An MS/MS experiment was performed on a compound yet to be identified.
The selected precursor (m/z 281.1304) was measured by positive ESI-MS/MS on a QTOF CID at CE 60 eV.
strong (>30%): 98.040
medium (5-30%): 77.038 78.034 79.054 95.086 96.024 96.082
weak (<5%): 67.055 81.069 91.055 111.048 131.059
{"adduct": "[M+H]+", "precursor_ion": "C14H18FN2O3+", "formula": "C14H17FN2O3", "smiles": "O=C(O)CC1CCCN(C(=O)c2ccncc2F)CC1"}
